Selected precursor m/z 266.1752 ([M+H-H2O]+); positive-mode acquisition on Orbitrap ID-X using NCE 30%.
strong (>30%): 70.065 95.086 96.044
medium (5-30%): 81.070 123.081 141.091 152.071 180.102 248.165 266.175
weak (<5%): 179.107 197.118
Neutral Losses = H2O (water) to 248.165
Formula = C15H25NO4
Smiles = O=C(CCCCC(O)C(C)O)C(C)C(=O)N1C=CCC1
